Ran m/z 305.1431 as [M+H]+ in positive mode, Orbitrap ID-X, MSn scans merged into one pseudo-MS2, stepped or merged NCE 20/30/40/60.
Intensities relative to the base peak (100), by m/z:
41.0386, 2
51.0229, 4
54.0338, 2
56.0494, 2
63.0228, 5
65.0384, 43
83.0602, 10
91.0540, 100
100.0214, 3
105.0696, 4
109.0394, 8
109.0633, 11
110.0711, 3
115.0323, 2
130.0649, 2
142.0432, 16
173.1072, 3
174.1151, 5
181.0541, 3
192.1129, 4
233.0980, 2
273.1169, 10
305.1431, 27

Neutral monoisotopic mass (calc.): 304.1358. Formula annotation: C15H20N4OS. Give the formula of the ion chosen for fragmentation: C15H21N4OS+. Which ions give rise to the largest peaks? 273.1169 C14H17N4S+, 174.1151 C11H14N2+, 142.0432 C5H8N3S+, 105.0696 C8H9+, 91.0540 C7H7+, 83.0602 C4H7N2+, 65.0384 C5H5+, 51.0229 C4H3+. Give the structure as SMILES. COCc1nsc(N2CCN(Cc3ccccc3)CC2)n1. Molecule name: 1-benzyl-4-[3-(methoxymethyl)-1,2,4-thiadiazol-5-yl]piperazine.
